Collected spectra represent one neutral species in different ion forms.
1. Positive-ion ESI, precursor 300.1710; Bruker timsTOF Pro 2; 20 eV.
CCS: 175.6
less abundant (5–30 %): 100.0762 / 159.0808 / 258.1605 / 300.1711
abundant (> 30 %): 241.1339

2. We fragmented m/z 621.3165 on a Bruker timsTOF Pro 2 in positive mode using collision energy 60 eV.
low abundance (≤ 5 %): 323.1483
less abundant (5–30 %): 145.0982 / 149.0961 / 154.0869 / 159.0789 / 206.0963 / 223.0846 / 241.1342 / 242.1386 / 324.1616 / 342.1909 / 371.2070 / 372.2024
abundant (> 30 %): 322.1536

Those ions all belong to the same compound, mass 299.1637 from 300.1710 as [M+H]+; 299.1636 from 621.3165 as [2M+Na]+.
1. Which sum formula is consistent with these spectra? C17H21N3O2
2. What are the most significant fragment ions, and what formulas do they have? from the [M+H]+ precursor, 258.1605 C15H20N3O+; 241.1339 C15H17N2O+; 100.0762 C5H10NO+
3. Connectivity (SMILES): CC(=O)NC(C)(C)c1noc(-c2ccc3c(c2)CCCC3)n1
4. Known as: N-{2-[5-(5,6,7,8-tetrahydronaphthalen-2-yl)-1,2,4-oxadiazol-3-yl]propan-2-yl}acetamide
